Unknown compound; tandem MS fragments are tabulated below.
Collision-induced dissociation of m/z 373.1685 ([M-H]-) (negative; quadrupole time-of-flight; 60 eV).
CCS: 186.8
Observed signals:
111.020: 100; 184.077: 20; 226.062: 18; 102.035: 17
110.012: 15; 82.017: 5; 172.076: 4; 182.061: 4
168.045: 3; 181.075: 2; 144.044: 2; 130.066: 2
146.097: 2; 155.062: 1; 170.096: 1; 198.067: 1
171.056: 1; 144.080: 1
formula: C22H22N4O2
groups: amide; lactam; tertiary amine; nitrile; benzene ring
smiles: N#Cc1cccc(CNC(=O)CN2CC(=O)Nc3cccc4c3C2CCC4)c1
